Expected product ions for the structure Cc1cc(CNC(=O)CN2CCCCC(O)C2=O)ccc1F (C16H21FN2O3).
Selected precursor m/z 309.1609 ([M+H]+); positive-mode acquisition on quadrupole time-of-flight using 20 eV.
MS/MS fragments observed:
Big peaks (30-100%) at m/z 170.082 [C8H12NO3+] / 142.087 [C7H12NO2+].
Mid-size peaks (5-30%) at m/z 114.093 [C6H12NO+].
Small peaks (0-5%) at m/z 123.062 [C8H8F+].
Ion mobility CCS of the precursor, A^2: 244.6
